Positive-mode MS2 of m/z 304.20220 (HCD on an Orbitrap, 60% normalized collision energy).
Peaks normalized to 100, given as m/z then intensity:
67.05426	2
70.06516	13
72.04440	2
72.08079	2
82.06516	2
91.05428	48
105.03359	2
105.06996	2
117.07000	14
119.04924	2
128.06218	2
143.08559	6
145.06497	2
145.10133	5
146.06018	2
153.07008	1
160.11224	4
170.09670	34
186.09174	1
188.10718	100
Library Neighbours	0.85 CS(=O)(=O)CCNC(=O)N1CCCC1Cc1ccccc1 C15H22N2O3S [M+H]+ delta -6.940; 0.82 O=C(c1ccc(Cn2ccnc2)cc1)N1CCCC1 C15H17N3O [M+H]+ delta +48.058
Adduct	[M+H]+
Formula	C17H25N3O2
Precursor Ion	C17H26N3O2+
Fragments	188.10718 C12H14NO+, 170.09670 C12H12N+, 117.07000 C9H9+, 91.05428 C7H7+, 70.06516 C4H8N+
Groups	amide; urea; benzene ring; pyrrolidine
Smiles	CC(NC(=O)N1CCCC1Cc1ccccc1)C(=O)N(C)C
